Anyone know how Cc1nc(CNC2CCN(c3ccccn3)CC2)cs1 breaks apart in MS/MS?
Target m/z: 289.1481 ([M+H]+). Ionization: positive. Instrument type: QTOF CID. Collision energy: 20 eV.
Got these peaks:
1) 107.061 Th, 0.37 C6H7N2+
2) 112.022 Th, 0.02 C5H6NS+
3) 149.108 Th, 0.06 C9H13N2+
4) 161.108 Th, 1.00 C10H13N2+
5) 289.149 Th, 0.43 C15H21N4S+
CCS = 161.5
